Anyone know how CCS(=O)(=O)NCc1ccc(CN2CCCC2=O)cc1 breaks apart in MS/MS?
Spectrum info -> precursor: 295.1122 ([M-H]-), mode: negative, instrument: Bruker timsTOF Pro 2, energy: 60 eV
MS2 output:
63.963 (269, O2S-), 77.966 (97, NO2S-), 84.045 (999, C4H6NO-), 93.002 (71, C2H5O2S-), 106.042 (26), 116.048 (29), 116.082 (40), 197.071 (34)
